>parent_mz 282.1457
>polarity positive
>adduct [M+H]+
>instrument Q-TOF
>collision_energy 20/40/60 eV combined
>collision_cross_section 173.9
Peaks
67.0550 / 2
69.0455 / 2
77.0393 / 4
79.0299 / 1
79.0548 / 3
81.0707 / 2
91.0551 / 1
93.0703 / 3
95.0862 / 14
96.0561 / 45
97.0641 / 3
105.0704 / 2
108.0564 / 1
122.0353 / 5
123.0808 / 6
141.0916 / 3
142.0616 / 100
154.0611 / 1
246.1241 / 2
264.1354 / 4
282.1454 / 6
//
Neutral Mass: 281.1376
Formula: C13H19N3O4
Rdbe: 6
Smiles: O=C(O)Cn1ccc(NC(=O)CCC2CCOCC2)n1
